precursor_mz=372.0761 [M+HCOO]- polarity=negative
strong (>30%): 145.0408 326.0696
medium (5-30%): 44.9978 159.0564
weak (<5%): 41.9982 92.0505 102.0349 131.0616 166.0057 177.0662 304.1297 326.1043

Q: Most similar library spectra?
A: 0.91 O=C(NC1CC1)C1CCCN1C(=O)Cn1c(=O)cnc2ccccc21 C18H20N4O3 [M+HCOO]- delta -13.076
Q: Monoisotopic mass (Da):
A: 327.0775
Q: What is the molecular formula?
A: C17H14ClN3O2
Q: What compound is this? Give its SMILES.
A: C(=O)(Cn1cnc2ccccc2c1=O)NCc1ccc(Cl)cc1
Q: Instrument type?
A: Orbitrap ID-X
Q: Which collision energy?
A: NCE 15/20/60 merged
